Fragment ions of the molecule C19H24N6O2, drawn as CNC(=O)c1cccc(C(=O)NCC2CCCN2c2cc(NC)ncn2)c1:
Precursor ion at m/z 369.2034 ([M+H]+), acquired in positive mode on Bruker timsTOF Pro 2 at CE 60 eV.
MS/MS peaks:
**LARGE (30-100%)** 106.066 [C7H8N+]; 134.061 [C8H8NO+]; 137.083 [C6H9N4+]; 162.055 [C9H8NO2+]; 163.098 [C8H11N4+]; 191.129 [C10H15N4+]
**MEDIUM (5-30%)** 75.023 [C6H3+]; 81.045 [C4H5N2+]; 103.018 [C7H3O+]; 105.034 [C7H5O+]; 109.064; 133.029 [C8H5O2+]; 149.085; 161.080; 177.113 [C9H13N4+]; 189.114 [C10H13N4+]
